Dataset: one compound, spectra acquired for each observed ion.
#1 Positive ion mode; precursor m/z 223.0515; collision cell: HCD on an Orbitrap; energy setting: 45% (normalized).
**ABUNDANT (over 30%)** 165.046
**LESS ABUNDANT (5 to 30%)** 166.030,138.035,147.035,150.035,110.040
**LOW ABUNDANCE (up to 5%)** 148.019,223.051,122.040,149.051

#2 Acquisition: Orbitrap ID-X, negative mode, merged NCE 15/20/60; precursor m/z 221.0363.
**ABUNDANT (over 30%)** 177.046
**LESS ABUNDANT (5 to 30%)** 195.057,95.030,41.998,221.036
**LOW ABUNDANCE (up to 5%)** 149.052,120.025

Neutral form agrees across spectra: 222.0442 from 223.0515 as [M+H]+, 222.0436 from 221.0363 as [M-H]-.
1. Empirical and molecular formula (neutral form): C10H7FN2O3
2. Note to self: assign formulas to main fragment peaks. from the [M-H]- precursor, 177.046 C9H6FN2O-; 41.998 CNO-
3. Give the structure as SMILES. OC(=O)Cn1cnc2ccc(F)cc2c1=O
